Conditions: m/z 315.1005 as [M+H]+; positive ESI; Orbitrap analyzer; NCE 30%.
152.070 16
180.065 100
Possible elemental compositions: C16H23ClS2 (+0.8 ppm), C13H18N2O5S (-1.3 ppm), C10H19FN2O6S (-5.0 ppm); 31 CHNOPSFCl formulas within 5 ppm
Which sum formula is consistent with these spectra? C13H18N2O5S
Determine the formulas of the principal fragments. 180.065 C9H10NO3+; 152.070 C8H10NO2+
SMILES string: COc1cn(CC(=O)NC2CCS(=O)(=O)C2)c(C)cc1=O
